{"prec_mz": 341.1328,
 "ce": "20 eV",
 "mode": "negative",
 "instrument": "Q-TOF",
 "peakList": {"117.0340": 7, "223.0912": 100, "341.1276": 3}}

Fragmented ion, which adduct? [M-H]-
Neutral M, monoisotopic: 342.1402
Formulas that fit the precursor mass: C19H22N2O2S (-0.4 ppm), C17H24FO4P (+1.3 ppm), C14H17F3N6O (-4.4 ppm), C16H23ClF4O (+8.0 ppm), C7H19F5N8S (+8.0 ppm); 65 CHNOPSFCl formulas within 10 ppm
Assigned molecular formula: C19H22N2O2S
Interpreted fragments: 223.0912 C11H15N2OS-, 117.0340 C8H5O-
Seeing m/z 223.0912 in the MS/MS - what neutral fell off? C8H6O
What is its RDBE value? 10
Translate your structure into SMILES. Cc1ccc(CNC(=O)C2CCCN2C(=O)Cc2ccccc2)s1
